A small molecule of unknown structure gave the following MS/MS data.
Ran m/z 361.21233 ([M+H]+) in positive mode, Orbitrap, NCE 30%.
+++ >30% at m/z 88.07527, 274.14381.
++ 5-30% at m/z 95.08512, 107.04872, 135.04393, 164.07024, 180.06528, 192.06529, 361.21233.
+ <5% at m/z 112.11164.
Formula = C20H28N2O4
Smiles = O=C(NCC1(N2CCOCC2)CCCCC1)C1COc2ccccc2O1
